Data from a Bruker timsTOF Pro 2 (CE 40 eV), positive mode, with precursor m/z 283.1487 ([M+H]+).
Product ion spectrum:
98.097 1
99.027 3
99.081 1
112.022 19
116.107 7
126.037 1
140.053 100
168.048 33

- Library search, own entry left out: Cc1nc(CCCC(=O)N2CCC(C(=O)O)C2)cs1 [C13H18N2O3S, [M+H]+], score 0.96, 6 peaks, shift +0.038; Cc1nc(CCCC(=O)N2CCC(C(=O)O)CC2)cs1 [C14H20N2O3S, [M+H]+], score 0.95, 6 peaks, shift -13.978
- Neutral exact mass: 282.1402
- Possible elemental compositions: C13H27ClO2S (-2.1 ppm), C14H19F5 (+2.6 ppm), C11H21ClF2N4 (-3.0 ppm), C14H22N2O2S (+4.3 ppm), C19H22S (-9.9 ppm); 23 CHNOPSFCl formulas within 10 ppm
- Identify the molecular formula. C14H22N2O2S
- Annotated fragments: 168.048 C8H10NOS+, 140.053 C7H10NS+, 116.107 C6H14NO+, 112.022 C5H6NS+
- What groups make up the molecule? amide, alcohol, pyrrolidine, thiazole
- Which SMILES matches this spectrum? Cc1nc(CCCC(=O)N2CCC(CCO)C2)cs1
